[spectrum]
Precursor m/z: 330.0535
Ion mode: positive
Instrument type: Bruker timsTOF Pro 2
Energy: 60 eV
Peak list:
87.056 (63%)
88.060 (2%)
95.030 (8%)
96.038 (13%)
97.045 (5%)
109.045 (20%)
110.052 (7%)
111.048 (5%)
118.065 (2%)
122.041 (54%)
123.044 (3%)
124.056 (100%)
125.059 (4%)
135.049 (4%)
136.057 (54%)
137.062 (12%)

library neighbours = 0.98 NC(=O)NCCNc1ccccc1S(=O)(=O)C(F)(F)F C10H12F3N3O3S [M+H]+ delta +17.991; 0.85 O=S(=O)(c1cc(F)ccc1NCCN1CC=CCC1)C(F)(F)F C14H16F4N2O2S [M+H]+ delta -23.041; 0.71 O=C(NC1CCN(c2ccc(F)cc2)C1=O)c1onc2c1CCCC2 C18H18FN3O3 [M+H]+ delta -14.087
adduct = [M+H]+
formula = C10H11F4N3O3S
smiles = NC(=O)NCCNc1ccc(F)cc1S(=O)(=O)C(F)(F)F
